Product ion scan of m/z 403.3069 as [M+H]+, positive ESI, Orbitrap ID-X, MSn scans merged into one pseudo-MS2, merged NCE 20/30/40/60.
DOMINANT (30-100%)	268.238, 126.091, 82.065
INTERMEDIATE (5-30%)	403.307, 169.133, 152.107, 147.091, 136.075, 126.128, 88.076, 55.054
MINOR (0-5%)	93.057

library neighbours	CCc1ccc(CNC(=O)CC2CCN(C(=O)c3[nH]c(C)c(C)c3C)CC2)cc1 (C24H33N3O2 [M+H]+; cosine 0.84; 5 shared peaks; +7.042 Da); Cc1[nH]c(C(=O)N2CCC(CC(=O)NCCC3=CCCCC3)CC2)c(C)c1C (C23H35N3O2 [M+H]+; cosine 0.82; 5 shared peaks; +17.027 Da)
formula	C23H38N4O2
fragments	268.238 C15H30N3O+, 136.075 C8H10NO+, 126.128 C8H16N+, 126.091 C7H12NO+, 82.065 C5H8N+
smiles	Cc1[nH]c(C(=O)N2CCC(CC(=O)NCCN3CCCCCC3)CC2)c(C)c1C
